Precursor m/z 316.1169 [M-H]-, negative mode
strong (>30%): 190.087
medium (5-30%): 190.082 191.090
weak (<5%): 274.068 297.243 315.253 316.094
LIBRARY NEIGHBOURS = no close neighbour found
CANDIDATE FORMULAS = C15H18F3NO3 (+0.9 ppm), C8H18F3N7OS (-1.2 ppm), C11H20N5O4P (-3.5 ppm), C10H25ClN3O4P (-9.3 ppm), C12H22F3NO3S (-9.7 ppm); 46 CHNOPSFCl formulas within 10 ppm
FORMULA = C15H18F3NO3
FRAGMENTS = 190.087 C11H12NO2-
RDBE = 6
GROUPS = amide, alcohol, benzene ring, trifluoromethyl
SMILES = Cc1cc2c(cc1C)OC(C(=O)NCCC(O)C(F)(F)F)C2
NAME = 5,6-dimethyl-N-(4,4,4-trifluoro-3-hydroxybutyl)-2,3-dihydro-1-benzofuran-2-carboxamide
INSTRUMENT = Bruker timsTOF Pro 2
COLLISION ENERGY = 20 eV
CCS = 183.5
